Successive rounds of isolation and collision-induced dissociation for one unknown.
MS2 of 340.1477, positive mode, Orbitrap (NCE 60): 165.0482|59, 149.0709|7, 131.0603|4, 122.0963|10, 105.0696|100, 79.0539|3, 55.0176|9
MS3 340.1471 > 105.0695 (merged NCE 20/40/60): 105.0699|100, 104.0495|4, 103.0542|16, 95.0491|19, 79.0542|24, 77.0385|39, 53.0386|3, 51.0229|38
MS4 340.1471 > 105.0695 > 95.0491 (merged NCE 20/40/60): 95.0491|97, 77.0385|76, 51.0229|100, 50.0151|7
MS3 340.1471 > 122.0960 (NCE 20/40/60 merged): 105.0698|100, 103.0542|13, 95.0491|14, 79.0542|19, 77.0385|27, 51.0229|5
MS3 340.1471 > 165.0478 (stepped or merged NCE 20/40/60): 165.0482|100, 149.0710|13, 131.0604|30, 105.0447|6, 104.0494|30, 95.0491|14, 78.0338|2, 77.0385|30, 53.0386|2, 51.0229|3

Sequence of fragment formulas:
C19H22N3OS+ -(C11H13N3OS)-> C8H9+
C19H22N3OS+ -(C11H10N2OS)-> C8H12N+
C19H22N3OS+ -(C11H13NO)-> C8H9N2S+
{"adduct": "[M+H]+", "formula": "C19H21N3OS", "smiles": "Cc1cc(C)c(C#N)c(SCCC(=O)NCCc2ccccc2)n1"}
